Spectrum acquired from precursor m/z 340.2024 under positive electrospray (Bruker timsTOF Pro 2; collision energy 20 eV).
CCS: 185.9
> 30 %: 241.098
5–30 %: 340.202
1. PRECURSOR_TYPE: [M+H]+
2. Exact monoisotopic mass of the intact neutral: 339.1947
3. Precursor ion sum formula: C20H26N3O2+
4. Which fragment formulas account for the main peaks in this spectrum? 241.098 C14H13N2O2+
5. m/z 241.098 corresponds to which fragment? C14H13N2O2+
6. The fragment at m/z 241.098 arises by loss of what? C6H13N
7. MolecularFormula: C20H25N3O2
8. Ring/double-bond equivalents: 10
9. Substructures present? amide, benzene ring, pyrimidine
10. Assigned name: N-(cyclobutylmethyl)-3-(3-cyclopropyl-4-oxo-3,4-dihydroquinazolin-2-yl)-N-methylpropanamide
11. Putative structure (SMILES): C(=O)(CCc1nc2ccccc2c(=O)n1C1CC1)N(C)CC1CCC1
